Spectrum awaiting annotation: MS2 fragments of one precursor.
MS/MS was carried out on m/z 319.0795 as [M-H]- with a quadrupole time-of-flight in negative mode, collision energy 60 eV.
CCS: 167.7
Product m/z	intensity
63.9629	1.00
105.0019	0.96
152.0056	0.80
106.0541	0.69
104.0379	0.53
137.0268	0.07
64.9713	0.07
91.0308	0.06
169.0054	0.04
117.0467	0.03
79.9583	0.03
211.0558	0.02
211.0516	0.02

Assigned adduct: [M-H]-. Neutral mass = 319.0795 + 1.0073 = 320.0868 Da.
With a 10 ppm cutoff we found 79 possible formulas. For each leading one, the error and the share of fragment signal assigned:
C10H14F2N6O2S +0.2 ppm, 98%
C12H20N2O4S2 +1.0 ppm, 99%
C11H22ClFO5S +2.3 ppm, 99%
C10H22FO6PS +2.8 ppm, 99%
Tie-break: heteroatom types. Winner C12H20N2O4S2 (+1.0 ppm, RDBE 4); runner-up C11H22ClFO5S needs more element kinds.
Explained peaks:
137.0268 C4H9O3S-, loss of C8H10N2OS
105.0019 C3H5O2S-, loss of C9H14N2O2S
64.9713 HO2S-, loss of C12H18N2O2S
63.9629 O2S-, loss of C12H19N2O2S
This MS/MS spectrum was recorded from COC(C)CS(=O)(=O)Nc1ccccc1N=S(C)(C)=O, which has the formula C12H20N2O4S2.
